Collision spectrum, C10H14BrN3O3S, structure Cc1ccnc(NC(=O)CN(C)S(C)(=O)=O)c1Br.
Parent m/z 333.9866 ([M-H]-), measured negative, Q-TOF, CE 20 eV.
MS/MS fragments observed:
# Large, 30-100%
78.9201 [Br-] / 256.0114 [C9H11BrN3O-]
# Medium, 5-30%
63.9633 [O2S-] / 78.9870 [CH3O2S-] / 333.9847 [C10H13BrN3O3S-]
Ion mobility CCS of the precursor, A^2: 164.2
